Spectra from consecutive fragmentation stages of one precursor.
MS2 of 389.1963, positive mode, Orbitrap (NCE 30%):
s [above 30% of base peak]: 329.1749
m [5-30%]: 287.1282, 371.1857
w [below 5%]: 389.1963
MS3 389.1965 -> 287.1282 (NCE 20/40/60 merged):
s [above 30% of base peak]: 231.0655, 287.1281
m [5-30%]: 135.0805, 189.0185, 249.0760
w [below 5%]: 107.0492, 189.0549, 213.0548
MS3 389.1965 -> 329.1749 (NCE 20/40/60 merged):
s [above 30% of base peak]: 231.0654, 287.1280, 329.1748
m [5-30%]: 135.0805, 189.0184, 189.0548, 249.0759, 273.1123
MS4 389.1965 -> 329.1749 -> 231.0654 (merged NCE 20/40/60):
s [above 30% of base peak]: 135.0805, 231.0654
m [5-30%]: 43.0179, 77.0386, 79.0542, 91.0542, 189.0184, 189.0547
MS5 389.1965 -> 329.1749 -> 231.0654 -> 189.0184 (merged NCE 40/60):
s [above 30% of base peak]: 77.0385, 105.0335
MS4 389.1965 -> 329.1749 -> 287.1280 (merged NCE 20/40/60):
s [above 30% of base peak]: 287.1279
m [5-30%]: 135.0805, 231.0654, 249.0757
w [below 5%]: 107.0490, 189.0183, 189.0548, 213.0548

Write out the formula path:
C22H29O6+ -(C5H10O2)-> C17H19O4+
C22H29O6+ -(C2H4O2)-> C20H25O4+ -(C7H14)-> C13H11O4+ -(C3H6)-> C10H5O4+
C22H29O6+ -(C2H4O2)-> C20H25O4+ -(C3H6)-> C17H19O4+
{"adduct": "[M+H]+", "formula": "C22H28O6", "name": "Isoapetalic acid", "smiles": "CCCC(CC(=O)O)c1c2c(c(O)c3c1OC(C)C(C)C3=O)C=CC(C)(C)O2", "main_genus": "Calophyllum"}
